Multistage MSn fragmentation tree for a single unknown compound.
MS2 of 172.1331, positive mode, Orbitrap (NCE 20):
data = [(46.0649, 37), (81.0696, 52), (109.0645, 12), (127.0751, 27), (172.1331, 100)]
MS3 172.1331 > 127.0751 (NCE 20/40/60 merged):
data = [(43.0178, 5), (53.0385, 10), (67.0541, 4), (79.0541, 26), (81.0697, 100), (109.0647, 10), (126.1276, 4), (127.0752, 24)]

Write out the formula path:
C9H18NO2+ -(C2H7N)-> C7H11O2+
Precursor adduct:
[M+H]+
Molecular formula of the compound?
C9H17NO2
Structural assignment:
C1(N(C)C)CCCC(C(=O)O)C1
